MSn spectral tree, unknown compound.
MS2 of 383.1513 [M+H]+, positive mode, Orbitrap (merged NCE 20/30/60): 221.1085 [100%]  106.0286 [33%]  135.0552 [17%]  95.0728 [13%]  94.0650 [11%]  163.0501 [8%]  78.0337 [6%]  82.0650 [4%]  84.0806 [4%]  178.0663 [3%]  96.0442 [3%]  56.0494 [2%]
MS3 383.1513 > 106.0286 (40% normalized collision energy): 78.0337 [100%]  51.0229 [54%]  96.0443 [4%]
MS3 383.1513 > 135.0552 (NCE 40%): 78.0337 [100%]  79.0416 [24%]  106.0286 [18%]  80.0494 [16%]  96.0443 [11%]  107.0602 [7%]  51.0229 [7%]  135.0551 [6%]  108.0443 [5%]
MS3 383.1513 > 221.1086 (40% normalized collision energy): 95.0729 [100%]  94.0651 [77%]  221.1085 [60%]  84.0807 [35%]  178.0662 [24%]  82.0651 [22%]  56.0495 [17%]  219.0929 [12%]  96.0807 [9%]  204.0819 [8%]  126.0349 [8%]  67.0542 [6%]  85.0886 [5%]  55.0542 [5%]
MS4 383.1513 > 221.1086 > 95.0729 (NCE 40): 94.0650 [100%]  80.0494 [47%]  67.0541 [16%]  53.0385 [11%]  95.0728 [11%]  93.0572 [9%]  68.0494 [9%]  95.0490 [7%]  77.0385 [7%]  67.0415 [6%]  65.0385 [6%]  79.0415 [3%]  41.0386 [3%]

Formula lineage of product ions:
C20H20FN4O3+ -(C14H16FN3O2)-> C6H4NO+
C20H20FN4O3+ -(C13H13FN2O2)-> C7H7N2O+
C20H20FN4O3+ -(C8H6N2O2)-> C12H14FN2O+ -(C6H5FNO)-> C6H9N+
Formula: C20H19FN4O3
Smiles: c1cc(F)cc2onc(C3CCN(C(=O)CNC(=O)c4cccnc4)CC3)c12
